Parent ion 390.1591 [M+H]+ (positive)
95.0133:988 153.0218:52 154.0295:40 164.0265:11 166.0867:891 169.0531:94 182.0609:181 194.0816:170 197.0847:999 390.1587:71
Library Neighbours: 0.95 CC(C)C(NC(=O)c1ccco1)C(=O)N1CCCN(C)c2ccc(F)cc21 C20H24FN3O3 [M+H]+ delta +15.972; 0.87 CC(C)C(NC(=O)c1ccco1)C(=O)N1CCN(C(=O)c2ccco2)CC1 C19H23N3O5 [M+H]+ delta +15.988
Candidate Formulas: C20H24ClN3O3 (+3.1 ppm), C15H29F2NO4S2 (+3.1 ppm), C14H25ClN7O2P (+5.7 ppm); 104 CHNOPSFCl formulas within 10 ppm
Formula: C20H24ClN3O3
Fragments: 197.0847 C10H14ClN2+; 194.0816 C10H12NO3+; 169.0531 C8H10ClN2+; 166.0867 C9H12NO2+; 95.0133 C5H3O2+
Smiles: CC(C)C(NC(=O)c1ccco1)C(=O)N1CCCN(C)c2ccc(Cl)cc21
Instrument: Bruker timsTOF Pro 2
Collision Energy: 20/40/60 eV combined
Ccs: 189.8
